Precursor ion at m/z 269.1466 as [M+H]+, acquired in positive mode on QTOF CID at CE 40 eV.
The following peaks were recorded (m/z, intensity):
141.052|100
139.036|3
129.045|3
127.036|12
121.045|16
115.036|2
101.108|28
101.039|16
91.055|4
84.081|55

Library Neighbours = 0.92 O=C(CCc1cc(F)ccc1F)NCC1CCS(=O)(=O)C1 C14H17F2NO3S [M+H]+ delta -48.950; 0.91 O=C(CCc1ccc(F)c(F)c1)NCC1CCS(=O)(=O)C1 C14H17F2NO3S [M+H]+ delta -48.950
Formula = C14H18F2N2O
Precursor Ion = C14H19F2N2O+
Fragments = 141.052 C8H7F2+, 127.036 C7H5F2+, 101.108 C5H13N2+, 101.039 C8H5+, 84.081 C5H10N+
Smiles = NCC1CCN(C(=O)CCc2cccc(F)c2F)C1
Name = 1-[3-(aminomethyl)pyrrolidin-1-yl]-3-(2,3-difluorophenyl)propan-1-one
